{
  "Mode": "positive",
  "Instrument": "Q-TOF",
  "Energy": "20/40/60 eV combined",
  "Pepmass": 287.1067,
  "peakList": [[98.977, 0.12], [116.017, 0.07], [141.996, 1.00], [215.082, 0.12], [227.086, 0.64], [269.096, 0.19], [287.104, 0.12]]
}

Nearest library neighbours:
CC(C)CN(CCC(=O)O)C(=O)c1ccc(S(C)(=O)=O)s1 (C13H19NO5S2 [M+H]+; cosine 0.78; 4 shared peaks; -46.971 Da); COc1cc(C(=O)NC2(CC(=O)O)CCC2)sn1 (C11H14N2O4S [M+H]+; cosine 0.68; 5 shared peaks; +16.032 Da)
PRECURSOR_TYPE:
[M+H]+
neutral_monoisotopic_mass:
286.0987
Possible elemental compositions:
C12H15F5O2 (+0.7 ppm), C12H18N2O4S (+2.4 ppm), C13H11FN6O (+5.5 ppm), C16H10N6 (+9.5 ppm); 40 CHNOPSFCl formulas within 10 ppm
Which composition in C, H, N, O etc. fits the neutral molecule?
C12H18N2O4S
Index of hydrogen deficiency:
5
Structure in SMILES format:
COc1cc(C(=O)N(CCC(=O)O)CC(C)C)sn1
